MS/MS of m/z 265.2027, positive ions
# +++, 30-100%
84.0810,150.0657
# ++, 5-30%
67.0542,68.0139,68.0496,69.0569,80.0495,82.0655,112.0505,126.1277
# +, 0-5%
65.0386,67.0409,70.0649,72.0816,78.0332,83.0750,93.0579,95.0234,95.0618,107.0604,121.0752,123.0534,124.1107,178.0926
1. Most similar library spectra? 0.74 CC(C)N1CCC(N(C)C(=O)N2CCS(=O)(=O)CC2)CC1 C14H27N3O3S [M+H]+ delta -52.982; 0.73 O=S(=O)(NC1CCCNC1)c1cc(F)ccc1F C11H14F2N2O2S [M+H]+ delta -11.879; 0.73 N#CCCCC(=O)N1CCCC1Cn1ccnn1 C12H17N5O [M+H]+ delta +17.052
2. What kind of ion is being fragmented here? [M+H]+
3. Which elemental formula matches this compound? C14H24N4O
4. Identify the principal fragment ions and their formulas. 150.0657 C7H8N3O+; 126.1277 C8H16N+; 84.0810 C5H10N+; 82.0655 C5H8N+; 67.0542 C5H7+
5. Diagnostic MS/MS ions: 84.0810 = tetrahydropyridinium (piperidine type)
6. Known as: 6-ethoxy-N-[1-(propan-2-yl)piperidin-4-yl]pyrimidin-4-amine
7. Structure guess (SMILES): CCOc1cc(NC2CCN(C(C)C)CC2)ncn1
8. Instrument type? Bruker timsTOF Pro 2
9. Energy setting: 60 eV
10. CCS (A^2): 163.0
